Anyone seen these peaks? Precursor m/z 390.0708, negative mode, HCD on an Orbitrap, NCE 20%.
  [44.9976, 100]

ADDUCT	[M+HCOO]-
NEUTRAL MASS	345.0728
FORMULA	C18H20BrNO
PRECURSOR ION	C19H21BrNO3-
SMILES	Cc1ccc(C)c(C(C)NC(=O)Cc2ccc(Br)cc2)c1
